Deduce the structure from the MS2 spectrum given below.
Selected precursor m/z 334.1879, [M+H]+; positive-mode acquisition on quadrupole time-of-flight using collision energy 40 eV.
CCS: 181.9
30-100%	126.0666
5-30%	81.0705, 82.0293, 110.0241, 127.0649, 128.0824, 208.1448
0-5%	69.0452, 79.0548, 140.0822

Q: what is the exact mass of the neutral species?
333.1801
Which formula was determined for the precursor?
C16H24N5O3+
The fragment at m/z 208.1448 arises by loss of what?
C5H6N2O2
What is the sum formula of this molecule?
C16H23N5O3
Which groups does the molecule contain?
amide
Please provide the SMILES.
Cc1nocc1C(=O)NC1CCCCC1Cc1nn(C)c(=O)n1C
